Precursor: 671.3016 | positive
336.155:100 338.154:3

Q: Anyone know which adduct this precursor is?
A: [2M+H]+
Q: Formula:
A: C16H21N3O5
Q: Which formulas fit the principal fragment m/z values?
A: 336.155 C16H22N3O5+
Q: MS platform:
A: Bruker timsTOF Pro 2
Q: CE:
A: 20 eV
Q: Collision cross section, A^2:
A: 240.9
